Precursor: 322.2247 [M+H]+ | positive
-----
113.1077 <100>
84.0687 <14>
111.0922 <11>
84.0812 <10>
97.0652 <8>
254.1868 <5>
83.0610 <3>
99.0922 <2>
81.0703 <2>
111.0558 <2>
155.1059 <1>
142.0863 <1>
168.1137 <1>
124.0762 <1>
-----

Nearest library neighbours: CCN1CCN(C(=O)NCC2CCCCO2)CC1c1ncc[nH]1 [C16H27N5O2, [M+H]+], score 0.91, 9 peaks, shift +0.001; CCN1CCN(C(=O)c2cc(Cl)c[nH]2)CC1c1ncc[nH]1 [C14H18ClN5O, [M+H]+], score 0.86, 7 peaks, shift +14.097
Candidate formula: C16H27N5O2
SMILES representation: CCN1CCN(C(=O)NCCC2CCCO2)CC1c1ncc[nH]1
Which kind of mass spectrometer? Bruker timsTOF Pro 2
CE: 40 eV
CCS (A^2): 177.8
